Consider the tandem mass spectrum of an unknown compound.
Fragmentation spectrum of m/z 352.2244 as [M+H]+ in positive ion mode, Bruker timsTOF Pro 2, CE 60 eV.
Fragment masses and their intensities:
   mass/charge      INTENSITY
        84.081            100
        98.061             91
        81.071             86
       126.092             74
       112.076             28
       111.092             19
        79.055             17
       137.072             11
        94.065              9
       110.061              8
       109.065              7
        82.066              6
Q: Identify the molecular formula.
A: C18H29N3O4
Q: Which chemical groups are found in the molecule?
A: carboxylic acid, amide, urea, piperidine, pyrrolidine
Q: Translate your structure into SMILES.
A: O=C(O)C1CCC(NC(=O)C2CCCN(C(=O)N3CCCC3)C2)CC1
Q: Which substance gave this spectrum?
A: 4-[1-(pyrrolidine-1-carbonyl)piperidine-3-amido]cyclohexane-1-carboxylic acid
